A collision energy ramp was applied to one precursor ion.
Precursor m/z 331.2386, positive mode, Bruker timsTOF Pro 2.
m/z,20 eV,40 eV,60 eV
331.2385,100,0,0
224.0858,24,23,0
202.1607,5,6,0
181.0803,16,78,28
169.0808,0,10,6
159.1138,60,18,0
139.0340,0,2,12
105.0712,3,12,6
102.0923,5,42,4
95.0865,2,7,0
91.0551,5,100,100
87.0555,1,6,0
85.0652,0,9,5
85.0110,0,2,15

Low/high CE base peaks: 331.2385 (C20H31N2O2+) / 91.0551 (C7H7+).
Adduct	[M+H]+
Formula	C20H30N2O2
Smiles	O=C(CNC1CCCCC1Cc1ccccc1)NC1CCOCC1
